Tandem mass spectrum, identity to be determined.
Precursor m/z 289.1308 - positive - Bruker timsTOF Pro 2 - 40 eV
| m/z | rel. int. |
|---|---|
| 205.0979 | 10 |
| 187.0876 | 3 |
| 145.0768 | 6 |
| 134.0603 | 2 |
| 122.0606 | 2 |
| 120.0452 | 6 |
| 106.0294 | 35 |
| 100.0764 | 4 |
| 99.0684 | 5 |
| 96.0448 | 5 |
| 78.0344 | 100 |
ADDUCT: [M+H]+
FORMULA: C14H16N4O3
NAME: (2R,3S)-2-methyl-3-(3-methyl-1,2,4-oxadiazol-5-yl)-4-(pyridine-2-carbonyl)morpholine
SMILES: O=C(c1ccccn1)N1CCOC(C)C1c1nc(C)no1
